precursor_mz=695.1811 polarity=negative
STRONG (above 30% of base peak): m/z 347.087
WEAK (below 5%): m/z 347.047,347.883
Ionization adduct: [2M-H]-. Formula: C17H17FN2O3S. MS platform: Bruker timsTOF Pro 2. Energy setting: 20 eV. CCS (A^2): 256.5.
